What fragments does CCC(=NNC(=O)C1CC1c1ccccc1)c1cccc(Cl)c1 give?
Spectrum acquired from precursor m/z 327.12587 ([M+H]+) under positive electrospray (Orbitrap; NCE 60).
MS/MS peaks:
strong (>30%): 138.01033 [C7H5ClN+] 139.00554 129.00987 117.06960 [C9H9+] 166.04184 [C9H9ClN+] 115.05394 [C9H7+] 139.03072 145.06456 [C10H9O+] 103.05386 [C8H7+]
medium (5-30%): 91.05386 [C7H7+] 155.06014 [C10H7N2+] 130.06491 [C9H8N+] 131.07271 [C9H9N+] 132.08050 [C9H10N+] 110.99944 [C6H4Cl+] 116.06177 [C9H8+] 75.02257 [C6H3+]
weak (<5%): 84.04399 [C4H6NO+] 56.04915 [C3H6N+]
